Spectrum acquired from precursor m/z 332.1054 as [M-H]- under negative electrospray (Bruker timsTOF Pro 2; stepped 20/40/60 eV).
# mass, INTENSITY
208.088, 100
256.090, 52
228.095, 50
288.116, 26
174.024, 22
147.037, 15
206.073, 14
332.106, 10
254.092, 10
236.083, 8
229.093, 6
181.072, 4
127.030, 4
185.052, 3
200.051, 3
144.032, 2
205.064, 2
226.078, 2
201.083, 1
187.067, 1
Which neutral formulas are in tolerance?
C16H16FN3O4 (+0.6 ppm), C18H20ClNO3 (-1.5 ppm), C15H19F3NO2P (+6.4 ppm), C9H19N9OS2 (-8.2 ppm); 69 CHNOPSFCl formulas within 10 ppm
Candidate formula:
C16H16FN3O4
Which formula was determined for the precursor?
C16H15FN3O4-
Major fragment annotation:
288.116 C15H15FN3O2-, 256.090 C14H11FN3O-, 228.095 C13H11FN3-, 174.024 C9H3FN2O-, 147.037 C8H4FN2-
Neutral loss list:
CO2 (carbon dioxide) to 288.116
Which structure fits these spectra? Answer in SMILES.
COCC1(C(=O)O)CCCN1C(=O)c1cc(F)cc2nccnc12
Compound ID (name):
1-(7-fluoroquinoxaline-5-carbonyl)-2-(methoxymethyl)pyrrolidine-2-carboxylic acid
